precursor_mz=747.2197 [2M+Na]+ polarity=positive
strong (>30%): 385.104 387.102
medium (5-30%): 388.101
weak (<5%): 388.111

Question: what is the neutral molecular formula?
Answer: C17H19ClN4O3
Question: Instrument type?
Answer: Bruker timsTOF Pro 2
Question: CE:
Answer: 20/40/60 eV combined
Question: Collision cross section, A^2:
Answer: 259.3
